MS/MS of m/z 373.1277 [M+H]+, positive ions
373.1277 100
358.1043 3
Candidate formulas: C20H20O7 (-1.3 ppm), C11H14F2N10O3 (-3.8 ppm), C14H26Cl2N2O5 (-3.9 ppm); 62 CHNOPSFCl formulas within 5 ppm. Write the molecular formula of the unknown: C20H20O7. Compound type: Flavonoids. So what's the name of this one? Quercetin pentamethyl ether. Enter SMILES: COc1cc(OC)c2c(=O)c(OC)c(-c3ccc(OC)c(OC)c3)oc2c1. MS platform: Orbitrap ID-X. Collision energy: 20% (normalized).
